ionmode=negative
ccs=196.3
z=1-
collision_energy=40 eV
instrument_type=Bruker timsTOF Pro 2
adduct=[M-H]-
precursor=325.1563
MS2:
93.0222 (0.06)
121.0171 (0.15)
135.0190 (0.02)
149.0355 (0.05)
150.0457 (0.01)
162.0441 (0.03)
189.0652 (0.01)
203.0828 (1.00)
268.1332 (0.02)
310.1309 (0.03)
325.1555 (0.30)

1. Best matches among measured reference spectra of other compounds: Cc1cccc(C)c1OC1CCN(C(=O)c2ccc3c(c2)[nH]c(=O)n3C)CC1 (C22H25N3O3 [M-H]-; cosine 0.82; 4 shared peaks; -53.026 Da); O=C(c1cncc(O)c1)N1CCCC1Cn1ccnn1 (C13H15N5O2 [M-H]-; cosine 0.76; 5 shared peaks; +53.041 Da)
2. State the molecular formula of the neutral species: C19H22N2O3
3. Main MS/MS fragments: 203.0828 C11H11N2O2-; 121.0171 C6H3NO2-; 93.0222 C5H3NO-
4. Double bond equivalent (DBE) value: 10
5. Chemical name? 5-{4-[(4-methoxyphenyl)methyl]piperidine-1-carbonyl}pyridin-2-ol
6. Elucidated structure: COc1ccc(CC2CCN(C(=O)c3ccc(O)nc3)CC2)cc1
